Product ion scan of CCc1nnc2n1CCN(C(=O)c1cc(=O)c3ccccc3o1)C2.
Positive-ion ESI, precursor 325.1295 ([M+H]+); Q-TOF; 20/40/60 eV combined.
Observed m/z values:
faint (up to 5%): 101.0390 / 121.0289 / 147.0451 / 151.0983 / 173.0608 / 200.0707 / 216.0663
moderate (5 to 30%): 89.0390 / 110.0715 / 161.0604 / 188.0709 / 297.1347
intense (over 30%): 325.1300
